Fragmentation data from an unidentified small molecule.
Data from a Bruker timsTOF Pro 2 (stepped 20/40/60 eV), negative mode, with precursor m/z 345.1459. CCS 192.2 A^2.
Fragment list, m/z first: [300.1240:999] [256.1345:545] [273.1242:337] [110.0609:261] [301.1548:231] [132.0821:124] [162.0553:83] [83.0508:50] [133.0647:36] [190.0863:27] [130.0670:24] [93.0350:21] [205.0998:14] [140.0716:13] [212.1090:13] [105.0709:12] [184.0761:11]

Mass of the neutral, [M-H]- basis: 345.1459 + 1.0073 = 346.1532 Da
For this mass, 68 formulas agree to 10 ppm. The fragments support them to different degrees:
C9H24FN6O5P +0.6 ppm, 94%
C18H22N2O5 +0.9 ppm, 97%
C11H22N8O3S -1.1 ppm, 99%
C13H23ClN6O3 +3.4 ppm, 99%
C12H23N6O4P +3.9 ppm, 100%
Parsimony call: C18H22N2O5 (+0.9 ppm, RDBE 9) beats C12H23N6O4P, which covers the fragments equally but needs more heteroatom kinds.
Fragment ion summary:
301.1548 C17H21N2O3-, loss of carbon dioxide (CO2)
300.1240 C17H18NO4-, loss of formamide (or NH3 + CO) (CH3NO)
273.1242 C15H17N2O3-, loss of C3H4O2
162.0553 C9H8NO2-, loss of C9H13NO3
133.0647 C9H9O-, loss of C9H12N2O4
132.0821 C9H10N-, loss of C9H11NO5
110.0609 C6H8NO-, loss of C12H13NO4
83.0508 C5H7O-, loss of C13H14N2O4
Explained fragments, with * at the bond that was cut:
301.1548 *C1(C(=O)N2CCN(C(=O)c3ccccc3OCC)CC2)CC1
273.1242 *Oc1ccccc1C(=O)N1CCN(C(=O)C2(*)CC2)CC1
162.0553 *N(*)C(=O)c1ccccc1OCC
Annotation: CCOc1ccccc1C(=O)N1CCN(C(=O)C2(C(=O)O)CC2)CC1, C18H22N2O5
